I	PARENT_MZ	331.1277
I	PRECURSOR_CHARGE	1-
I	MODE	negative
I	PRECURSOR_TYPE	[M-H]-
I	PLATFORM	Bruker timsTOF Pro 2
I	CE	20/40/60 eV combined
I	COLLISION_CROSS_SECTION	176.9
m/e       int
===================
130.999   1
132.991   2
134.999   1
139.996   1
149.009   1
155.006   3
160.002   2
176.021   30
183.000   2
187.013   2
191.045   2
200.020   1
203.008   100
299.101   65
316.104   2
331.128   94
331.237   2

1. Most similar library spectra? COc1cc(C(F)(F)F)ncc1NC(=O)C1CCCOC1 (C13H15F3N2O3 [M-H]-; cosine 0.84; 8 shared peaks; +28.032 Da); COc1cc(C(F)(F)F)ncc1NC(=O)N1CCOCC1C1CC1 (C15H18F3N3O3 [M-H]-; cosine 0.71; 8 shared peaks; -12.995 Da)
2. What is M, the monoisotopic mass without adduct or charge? 332.1348
3. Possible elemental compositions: C15H19F3N2O3 (+0.6 ppm), C13H24F3O4P (-4.4 ppm), C20H25ClS (-4.7 ppm), C8H22F2N8S2 (-8.2 ppm); 61 CHNOPSFCl formulas within 10 ppm
4. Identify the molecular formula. C15H19F3N2O3
5. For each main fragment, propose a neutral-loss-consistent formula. 299.101 C14H14F3N2O2-, 203.008 C7H2F3N2O2-, 176.021 C6H3F3N2O-
6. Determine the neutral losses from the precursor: CH4O (methanol) to 299.101
7. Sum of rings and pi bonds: 6
8. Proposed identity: N-[4-methoxy-6-(trifluoromethyl)pyridin-3-yl]-3-(oxan-3-yl)propanamide
9. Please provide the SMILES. COc1cc(C(F)(F)F)ncc1NC(=O)CCC1CCCOC1
